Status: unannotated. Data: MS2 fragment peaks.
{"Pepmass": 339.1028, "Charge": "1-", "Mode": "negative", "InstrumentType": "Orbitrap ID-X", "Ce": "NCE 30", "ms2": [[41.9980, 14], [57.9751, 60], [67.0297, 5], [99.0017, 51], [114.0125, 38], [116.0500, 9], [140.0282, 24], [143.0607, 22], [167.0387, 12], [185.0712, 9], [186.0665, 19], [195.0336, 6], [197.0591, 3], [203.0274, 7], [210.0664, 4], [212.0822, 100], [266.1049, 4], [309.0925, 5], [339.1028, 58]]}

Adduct [M-H]- -> M = 339.1028 + 1.0073 = 340.1101 Da
Candidates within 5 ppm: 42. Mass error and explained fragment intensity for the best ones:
C14H18FN4O3P +0.1 ppm, 85%
C16H16N6OS -1.6 ppm, 100%
C11H16F4N6S +2.2 ppm, 93%
C8H18ClFN10S -2.5 ppm, 95%
C10H21ClN6O3S +4.8 ppm, 92%
The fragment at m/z 41.9980 argues against C8H18ClFN10S, since only C16H16N6OS gives a fit, namely CNO-.
In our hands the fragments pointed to C16H16N6OS: -1.6 ppm, RDBE 12.
Peak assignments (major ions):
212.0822 C12H10N3O-, loss of C4H5N3S
143.0607 C9H7N2-, loss of C7H8N4OS
140.0282 C5H6N3S-, loss of C11H9N3O
114.0125 C3H4N3S-, loss of C13H11N3O
99.0017 C3H3N2S-, loss of C13H12N4O
Formula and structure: C16H16N6OS; C1C(NC(=O)c2cccc(-n3cccn3)c2)CN1c1nnc(C)s1
